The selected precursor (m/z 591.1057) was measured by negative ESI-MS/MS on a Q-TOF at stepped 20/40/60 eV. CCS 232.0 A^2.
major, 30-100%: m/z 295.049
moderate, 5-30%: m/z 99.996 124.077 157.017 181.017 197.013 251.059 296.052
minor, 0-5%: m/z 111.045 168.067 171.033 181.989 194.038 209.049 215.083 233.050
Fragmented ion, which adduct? [2M-H]-
Deduce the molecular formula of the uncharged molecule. C13H13ClN2O4
Elucidated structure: Clc1c[nH]c(C(=O)N(C)Cc2cc(C(=O)O)c(C)o2)c1
